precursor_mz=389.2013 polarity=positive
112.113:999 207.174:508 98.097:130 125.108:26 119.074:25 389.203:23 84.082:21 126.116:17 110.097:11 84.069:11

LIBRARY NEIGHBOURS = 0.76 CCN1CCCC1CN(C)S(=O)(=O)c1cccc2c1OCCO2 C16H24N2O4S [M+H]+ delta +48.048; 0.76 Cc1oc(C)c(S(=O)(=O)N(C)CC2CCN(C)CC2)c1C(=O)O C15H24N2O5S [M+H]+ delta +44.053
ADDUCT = [M+H]+
FORMULA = C20H28N4O2S
SMILES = O=S(=O)(c1c(C)nn(CCN2CCCCC2)c1C)N1CCc2ccccc21
INSTRUMENT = Bruker timsTOF Pro 2
COLLISION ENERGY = 40 eV
CCS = 194.1
